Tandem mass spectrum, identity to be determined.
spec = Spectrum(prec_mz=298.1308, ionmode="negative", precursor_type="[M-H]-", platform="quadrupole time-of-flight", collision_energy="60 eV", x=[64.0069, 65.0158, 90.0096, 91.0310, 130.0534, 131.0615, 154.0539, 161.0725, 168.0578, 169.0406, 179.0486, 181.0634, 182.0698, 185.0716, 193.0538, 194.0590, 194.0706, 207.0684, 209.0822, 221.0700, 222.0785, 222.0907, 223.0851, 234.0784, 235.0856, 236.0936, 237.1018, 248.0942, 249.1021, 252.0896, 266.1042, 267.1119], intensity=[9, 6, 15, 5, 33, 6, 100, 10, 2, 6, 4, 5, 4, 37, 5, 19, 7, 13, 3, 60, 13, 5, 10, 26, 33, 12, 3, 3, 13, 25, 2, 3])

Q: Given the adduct [M-H]-, what is the neutral mass? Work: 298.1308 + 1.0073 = 299.1381 Da.
24 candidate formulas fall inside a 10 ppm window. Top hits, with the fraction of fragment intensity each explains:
C15H17N5O2 -0.5 ppm, 91%
C10H17F4N5O +3.9 ppm, 63%
C12H23F2NO3S +4.7 ppm, 61%
C8H22N5O5P +7.4 ppm, 64%
We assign C15H17N5O2, which fits the MS/MS peaks best (-0.5 ppm; RDBE = 10).
Working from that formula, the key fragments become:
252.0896 C13H10N5O-, loss of C2H6O
249.1021 C14H11N5-, loss of CH5O2
234.0784 C13H8N5-, loss of C2H8O2
222.0785 C12H8N5-, loss of C3H8O2
207.0684 C12H7N4-, loss of C3H9NO2
Fragment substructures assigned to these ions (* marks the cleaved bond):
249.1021 *CCn1ncc2c(Nc3cccc(C*)c3)ncnc21
This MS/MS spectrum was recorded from c12cnn(CCO)c1ncnc2Nc1cccc(COC)c1, which has the formula C15H17N5O2.
